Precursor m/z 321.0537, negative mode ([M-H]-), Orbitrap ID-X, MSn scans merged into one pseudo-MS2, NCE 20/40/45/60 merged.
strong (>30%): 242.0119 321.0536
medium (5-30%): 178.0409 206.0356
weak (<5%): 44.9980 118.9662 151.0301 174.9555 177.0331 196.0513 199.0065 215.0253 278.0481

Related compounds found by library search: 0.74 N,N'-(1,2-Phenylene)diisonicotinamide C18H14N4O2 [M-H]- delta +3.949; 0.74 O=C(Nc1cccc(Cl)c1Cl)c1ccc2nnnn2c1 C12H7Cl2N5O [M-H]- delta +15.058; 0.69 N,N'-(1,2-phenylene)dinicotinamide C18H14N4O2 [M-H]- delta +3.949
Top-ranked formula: C17H11ClN4O
What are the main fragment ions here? 242.0119 C12H5ClN3O-, 206.0356 C12H4N3O-, 199.0065 C11H4ClN2-, 178.0409 C11H4N3-
Q: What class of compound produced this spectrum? Pyridoindoles
Predicted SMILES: O=C(Nc1cc(Cl)cc2c1[nH]c1cnccc12)c1cccnc1
